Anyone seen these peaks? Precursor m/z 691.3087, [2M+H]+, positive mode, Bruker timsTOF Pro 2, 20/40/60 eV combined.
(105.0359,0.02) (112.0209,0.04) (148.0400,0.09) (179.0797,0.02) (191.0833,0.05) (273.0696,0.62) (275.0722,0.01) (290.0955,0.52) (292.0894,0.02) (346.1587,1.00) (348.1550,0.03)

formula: C18H23N3O2S
smiles: Cc1ncc(CN(C)C(=O)c2ccc(C(=O)NC(C)(C)C)cc2)s1
